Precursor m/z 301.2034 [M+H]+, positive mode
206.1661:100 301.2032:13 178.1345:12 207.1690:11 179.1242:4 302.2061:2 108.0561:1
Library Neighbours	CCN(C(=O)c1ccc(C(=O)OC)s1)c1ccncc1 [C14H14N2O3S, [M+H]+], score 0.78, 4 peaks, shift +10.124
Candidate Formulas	C9H26ClFN8 (+2.7 ppm), C17H24N4O (+3.7 ppm), C16H28O5 (+8.2 ppm), C10H21FN10 (+8.8 ppm); 11 CHNOPSFCl formulas within 10 ppm
Formula	C17H24N4O
Fragments	206.1661 C12H20N3+; 178.1345 C10H16N3+
Groups	amide, pyridine, pyrazole
Smiles	CCC(CC)n1nc(C(=O)N(CC)c2ccncc2)cc1C
Instrument	Bruker timsTOF Pro 2
Collision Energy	20 eV
Ccs	174.9
